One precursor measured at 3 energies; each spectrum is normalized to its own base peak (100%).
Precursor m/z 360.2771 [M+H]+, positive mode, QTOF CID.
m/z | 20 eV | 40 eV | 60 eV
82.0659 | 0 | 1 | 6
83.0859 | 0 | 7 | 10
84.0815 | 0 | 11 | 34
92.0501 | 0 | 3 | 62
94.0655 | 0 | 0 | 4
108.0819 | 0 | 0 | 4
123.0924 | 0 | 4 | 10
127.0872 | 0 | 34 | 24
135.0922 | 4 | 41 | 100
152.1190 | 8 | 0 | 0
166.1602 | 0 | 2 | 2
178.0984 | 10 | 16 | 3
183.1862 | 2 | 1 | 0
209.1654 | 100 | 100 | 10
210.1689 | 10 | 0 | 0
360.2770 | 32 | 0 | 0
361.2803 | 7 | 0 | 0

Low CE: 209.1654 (C12H21N2O+) most intense. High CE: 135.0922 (C8H11N2+) most intense.
Annotate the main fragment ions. 209.1654 C12H21N2O+, 178.0984 C9H12N3O+, 135.0922 C8H11N2+, 127.0872 C6H11N2O+, 92.0501 C6H6N+, 84.0815 C5H10N+
So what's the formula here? C20H33N5O
Translate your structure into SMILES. C1CC(NC(=O)NCc2cccnc2N(C)C)CCN1C1CCCCC1
